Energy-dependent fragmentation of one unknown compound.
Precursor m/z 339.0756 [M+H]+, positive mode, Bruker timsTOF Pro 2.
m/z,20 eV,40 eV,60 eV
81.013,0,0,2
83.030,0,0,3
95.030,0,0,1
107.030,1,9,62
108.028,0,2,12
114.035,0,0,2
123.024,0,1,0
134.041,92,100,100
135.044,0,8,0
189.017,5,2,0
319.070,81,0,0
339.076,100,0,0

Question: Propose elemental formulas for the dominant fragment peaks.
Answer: 319.070 C16H10F3N2O2+
Question: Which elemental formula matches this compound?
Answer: C16H10F4N2O2
Question: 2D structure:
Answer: N#Cc1ccc(CNC(=O)c2ccccc2OC(F)(F)F)c(F)c1
